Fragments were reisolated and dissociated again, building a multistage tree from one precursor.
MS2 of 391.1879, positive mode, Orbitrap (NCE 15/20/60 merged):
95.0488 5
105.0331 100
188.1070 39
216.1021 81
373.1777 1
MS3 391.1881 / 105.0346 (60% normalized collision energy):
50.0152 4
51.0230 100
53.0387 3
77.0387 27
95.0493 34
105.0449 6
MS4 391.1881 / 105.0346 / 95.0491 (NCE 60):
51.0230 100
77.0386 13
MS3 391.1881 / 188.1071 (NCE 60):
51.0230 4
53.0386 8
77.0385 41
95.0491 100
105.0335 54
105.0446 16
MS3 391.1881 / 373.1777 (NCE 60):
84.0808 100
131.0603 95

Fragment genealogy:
C21H23N6O2+, minus C9H9N5O gives C12H14NO+
C21H23N6O2+, minus H2O gives C21H21N6O+
{"adduct": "[M+H]+", "formula": "C21H22N6O2", "name": "1-benzoyl-N-[(1-phenyl-1H-1,2,3,4-tetrazol-5-yl)methyl]piperidine-2-carboxamide", "smiles": "C1CCC(C(=O)NCc2nnnn2-c2ccccc2)N(C(=O)c2ccccc2)C1"}
